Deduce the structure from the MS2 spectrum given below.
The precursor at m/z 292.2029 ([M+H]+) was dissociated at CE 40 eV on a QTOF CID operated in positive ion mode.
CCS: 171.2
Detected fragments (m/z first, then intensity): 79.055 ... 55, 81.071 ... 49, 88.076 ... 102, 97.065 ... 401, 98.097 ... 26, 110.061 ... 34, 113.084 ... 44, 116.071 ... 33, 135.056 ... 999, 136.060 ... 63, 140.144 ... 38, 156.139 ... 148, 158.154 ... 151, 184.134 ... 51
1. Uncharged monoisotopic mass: 291.1947
2. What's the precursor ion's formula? C16H26N3O2+
3. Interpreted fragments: 184.134 C10H18NO2+, 158.154 C9H20NO+, 156.139 C9H18NO+, 135.056 C7H7N2O+, 97.065 C6H9O+, 88.076 C4H10NO+, 81.071 C6H9+, 79.055 C6H7+
4. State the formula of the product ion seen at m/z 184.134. C10H18NO2+
5. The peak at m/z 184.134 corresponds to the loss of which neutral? C6H8N2
6. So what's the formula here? C16H25N3O2
7. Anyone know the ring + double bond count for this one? 6
8. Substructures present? urea, pyridine
9. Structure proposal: CCCN(CC1CCCCO1)C(=O)Nc1ccncc1C
10. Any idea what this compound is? 1-(3-methylpyridin-4-yl)-3-[(oxan-2-yl)methyl]-3-propylurea
